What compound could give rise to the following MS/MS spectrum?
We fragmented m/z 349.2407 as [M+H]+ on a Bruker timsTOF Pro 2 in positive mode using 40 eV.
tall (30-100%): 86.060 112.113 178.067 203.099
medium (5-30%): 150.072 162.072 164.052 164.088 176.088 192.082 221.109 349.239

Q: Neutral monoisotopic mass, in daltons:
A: 348.2325
Q: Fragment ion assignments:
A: 203.099 C12H12FN2+; 192.082 C11H11FNO+; 178.067 C10H9FNO+; 112.113 C7H14N+; 86.060 C4H8NO+
Q: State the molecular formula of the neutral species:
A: C19H29FN4O
Q: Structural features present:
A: amide; tertiary amine; aniline nitrogen; benzene ring; piperidine; piperazine; aryl fluoride
Q: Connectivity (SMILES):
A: CCN1CCC(NC(=O)c2cc(F)ccc2N2CCN(C)CC2)CC1
